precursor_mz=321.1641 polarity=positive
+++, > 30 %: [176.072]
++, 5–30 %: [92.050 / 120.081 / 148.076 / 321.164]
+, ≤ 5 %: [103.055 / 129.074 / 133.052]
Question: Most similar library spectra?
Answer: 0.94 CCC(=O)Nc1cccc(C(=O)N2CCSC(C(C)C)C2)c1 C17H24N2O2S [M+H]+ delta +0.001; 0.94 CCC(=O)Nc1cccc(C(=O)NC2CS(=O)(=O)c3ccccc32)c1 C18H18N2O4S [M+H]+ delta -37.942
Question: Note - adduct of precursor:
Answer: [M+H]+
Question: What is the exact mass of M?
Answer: 320.1558
Question: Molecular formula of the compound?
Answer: C17H24N2O2S
Question: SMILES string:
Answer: CCSC1CCCC1NC(=O)c1cccc(NC(=O)CC)c1
Question: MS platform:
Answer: Bruker timsTOF Pro 2
Question: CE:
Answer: stepped 20/40/60 eV
Question: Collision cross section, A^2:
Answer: 180.4
